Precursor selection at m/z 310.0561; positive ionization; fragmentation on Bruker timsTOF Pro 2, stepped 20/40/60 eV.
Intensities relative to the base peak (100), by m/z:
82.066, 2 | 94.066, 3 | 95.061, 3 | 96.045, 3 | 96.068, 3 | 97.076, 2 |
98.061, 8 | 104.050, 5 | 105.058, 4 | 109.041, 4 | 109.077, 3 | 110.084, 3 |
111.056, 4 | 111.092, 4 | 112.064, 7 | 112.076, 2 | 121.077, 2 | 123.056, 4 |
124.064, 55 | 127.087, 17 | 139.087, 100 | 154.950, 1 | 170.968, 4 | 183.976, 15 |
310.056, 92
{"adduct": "[M+H]+", "formula": "C13H16BrN3O", "smiles": "COc1c(CNc2ccc(Br)cc2)c(C)nn1C"}
